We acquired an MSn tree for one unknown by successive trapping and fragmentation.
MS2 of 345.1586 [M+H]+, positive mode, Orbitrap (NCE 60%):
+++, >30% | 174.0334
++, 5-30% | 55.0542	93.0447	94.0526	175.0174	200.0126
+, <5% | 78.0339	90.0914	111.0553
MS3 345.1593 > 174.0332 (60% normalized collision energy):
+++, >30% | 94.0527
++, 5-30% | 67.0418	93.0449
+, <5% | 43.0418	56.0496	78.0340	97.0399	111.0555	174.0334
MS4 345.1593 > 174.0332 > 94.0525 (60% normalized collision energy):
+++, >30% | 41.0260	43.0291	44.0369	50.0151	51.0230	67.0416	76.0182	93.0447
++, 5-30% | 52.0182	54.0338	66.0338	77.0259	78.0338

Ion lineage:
C14H25N4O4S+ -(C9H17NO2)-> C5H8N3O2S+ -(H2NO2S)-> C5H6N2+
1. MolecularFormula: C14H24N4O4S
2. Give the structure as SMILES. CCC(CO)NC(=O)Nc1ccc(S(=O)(=O)NC(C)(C)C)cn1
